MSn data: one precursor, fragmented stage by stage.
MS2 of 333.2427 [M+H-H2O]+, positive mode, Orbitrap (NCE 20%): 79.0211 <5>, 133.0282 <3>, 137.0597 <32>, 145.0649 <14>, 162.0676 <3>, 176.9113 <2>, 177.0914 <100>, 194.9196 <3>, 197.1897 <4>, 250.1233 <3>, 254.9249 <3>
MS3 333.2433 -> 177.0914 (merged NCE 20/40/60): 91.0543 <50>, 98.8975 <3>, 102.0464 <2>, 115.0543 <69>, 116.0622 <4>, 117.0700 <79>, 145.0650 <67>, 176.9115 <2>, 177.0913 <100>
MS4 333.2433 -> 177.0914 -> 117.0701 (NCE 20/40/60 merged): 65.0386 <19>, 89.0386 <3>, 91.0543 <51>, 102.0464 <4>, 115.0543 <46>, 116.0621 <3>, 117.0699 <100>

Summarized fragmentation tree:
C21H33O3+ -(C10H20O)-> C11H13O2+ -(C2H4O2)-> C9H9+
Formula: C21H34O4
Smiles: Oc1ccc(CCC(=O)CC(O)CCCCCCCCC)cc1OC
Name: 10-Gingerol
